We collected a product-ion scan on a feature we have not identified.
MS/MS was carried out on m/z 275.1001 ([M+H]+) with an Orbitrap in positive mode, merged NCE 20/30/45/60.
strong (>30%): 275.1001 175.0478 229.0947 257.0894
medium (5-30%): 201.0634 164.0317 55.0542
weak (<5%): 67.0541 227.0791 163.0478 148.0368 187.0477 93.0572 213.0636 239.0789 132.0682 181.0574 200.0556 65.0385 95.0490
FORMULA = C12H13F3N2O2
GROUPS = carboxylic acid, pyridine, piperidine, trifluoromethyl
SMILES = C1CC(C(=O)O)CCN1c1ccc(C(F)(F)F)cn1
